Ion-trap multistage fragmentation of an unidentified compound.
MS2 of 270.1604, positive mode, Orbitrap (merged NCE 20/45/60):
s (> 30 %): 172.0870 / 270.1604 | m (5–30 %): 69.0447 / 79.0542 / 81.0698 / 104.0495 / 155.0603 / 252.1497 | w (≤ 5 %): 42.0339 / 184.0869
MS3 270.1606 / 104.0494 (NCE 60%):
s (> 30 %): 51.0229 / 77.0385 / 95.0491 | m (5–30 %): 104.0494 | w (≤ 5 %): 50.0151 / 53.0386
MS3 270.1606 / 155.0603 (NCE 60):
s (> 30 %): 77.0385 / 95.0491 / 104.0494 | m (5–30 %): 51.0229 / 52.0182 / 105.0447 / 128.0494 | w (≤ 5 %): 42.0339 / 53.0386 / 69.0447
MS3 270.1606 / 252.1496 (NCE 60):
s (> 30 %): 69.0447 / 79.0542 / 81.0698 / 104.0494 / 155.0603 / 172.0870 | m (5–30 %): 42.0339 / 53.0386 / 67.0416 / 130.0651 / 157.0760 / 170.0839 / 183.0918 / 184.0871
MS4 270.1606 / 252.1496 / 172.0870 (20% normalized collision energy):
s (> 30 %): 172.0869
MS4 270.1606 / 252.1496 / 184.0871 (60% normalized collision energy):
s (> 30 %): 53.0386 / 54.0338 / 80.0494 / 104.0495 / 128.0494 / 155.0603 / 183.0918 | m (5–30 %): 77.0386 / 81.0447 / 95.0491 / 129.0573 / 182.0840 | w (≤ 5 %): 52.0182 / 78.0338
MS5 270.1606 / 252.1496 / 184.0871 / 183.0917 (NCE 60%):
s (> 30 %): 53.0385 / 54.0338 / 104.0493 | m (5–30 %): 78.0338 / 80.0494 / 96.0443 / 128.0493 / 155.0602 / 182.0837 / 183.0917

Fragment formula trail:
C16H20N3O+, minus C6H13NO gives C10H7N2+
C16H20N3O+, minus H2O gives C16H18N3+, minus C6H8 gives C10H10N3+
C16H20N3O+, minus H2O gives C16H18N3+, minus C5H8 gives C11H10N3+
adduct: [M+H]+
formula: C16H19N3O
smiles: OC1CCCCC1Nc1ccnc(-c2ccccc2)n1
